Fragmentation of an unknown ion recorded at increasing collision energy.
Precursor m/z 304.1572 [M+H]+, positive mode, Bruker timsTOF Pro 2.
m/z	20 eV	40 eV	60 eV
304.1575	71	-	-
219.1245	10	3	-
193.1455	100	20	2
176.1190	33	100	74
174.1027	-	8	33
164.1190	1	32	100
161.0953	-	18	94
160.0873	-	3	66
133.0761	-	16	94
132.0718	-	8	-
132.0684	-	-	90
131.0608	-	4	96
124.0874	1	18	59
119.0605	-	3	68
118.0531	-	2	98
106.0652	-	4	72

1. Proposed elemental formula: C15H18FN5O
2. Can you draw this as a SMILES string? c1c(F)c[nH]c1C(=O)N1CCCC1c1ccc(N(C)C)nn1
3. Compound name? 6-[1-(4-fluoro-1H-pyrrole-2-carbonyl)pyrrolidin-2-yl]-N,N-dimethylpyridazin-3-amine
